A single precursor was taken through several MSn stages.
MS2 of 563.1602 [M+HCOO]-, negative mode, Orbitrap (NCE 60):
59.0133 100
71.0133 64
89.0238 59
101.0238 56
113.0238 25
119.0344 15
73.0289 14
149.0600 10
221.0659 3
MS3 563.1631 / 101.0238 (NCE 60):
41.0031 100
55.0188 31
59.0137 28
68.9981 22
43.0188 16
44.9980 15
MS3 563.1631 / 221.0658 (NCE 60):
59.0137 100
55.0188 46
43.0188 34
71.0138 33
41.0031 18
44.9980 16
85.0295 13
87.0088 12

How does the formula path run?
C23H31O16-, minus C19H26O13 gives C4H5O3-
C23H31O16-, minus C15H18O9 gives C8H13O7-
Give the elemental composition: C22H30O14
Output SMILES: C=CC1C2=CCOC(=O)C2=COC1OC1OC(COC2OC(CO)C(O)C(O)C2O)C(O)C(O)C1O
Compound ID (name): 6'-O-beta-D-Glucosylgentiopicroside
